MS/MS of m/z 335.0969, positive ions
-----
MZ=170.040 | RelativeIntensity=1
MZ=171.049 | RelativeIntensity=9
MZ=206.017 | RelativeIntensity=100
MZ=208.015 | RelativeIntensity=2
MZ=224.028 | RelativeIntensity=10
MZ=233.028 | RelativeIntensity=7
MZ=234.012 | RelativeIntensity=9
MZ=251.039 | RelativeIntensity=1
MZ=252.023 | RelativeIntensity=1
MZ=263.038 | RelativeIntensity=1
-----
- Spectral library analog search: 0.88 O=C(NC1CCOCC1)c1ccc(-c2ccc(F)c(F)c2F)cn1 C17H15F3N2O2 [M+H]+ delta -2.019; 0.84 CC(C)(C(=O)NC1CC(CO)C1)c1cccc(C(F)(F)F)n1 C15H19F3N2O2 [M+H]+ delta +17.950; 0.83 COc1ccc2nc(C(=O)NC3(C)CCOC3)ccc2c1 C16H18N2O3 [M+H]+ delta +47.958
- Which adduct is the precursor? [M+H]+
- Molecular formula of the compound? C17H16ClFN2O2
- Note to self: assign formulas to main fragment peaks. 234.012 C12H6ClFNO+; 206.017 C11H6ClFN+; 171.049 C11H6FN+
- Assigned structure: Clc1cccc(F)c1-c1ccc(C(=O)NC2CCOCC2)nc1
- Instrument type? Bruker timsTOF Pro 2
- Which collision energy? 40 eV
